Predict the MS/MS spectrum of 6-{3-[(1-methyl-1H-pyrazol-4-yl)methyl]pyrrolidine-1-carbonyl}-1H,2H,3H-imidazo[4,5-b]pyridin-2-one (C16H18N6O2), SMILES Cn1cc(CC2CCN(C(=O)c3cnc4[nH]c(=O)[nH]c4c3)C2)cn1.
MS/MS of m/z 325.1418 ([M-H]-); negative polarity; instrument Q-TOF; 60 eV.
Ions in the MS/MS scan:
- 91.0285 / 3 = C5H3N2-
- 118.0146 / 2
- 133.0278 / 100
- 146.0357 / 10 = C7H4N3O-
- 147.0465 / 2
- 159.0308 / 9 = C7H3N4O-
- 161.0235 / 6
- 162.0313 / 2 = C7H4N3O2-
- 189.0419 / 19 = C8H5N4O2-
- 229.0739 / 73 = C11H9N4O2-
- 325.1460 / 4
CCS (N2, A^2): 186.9
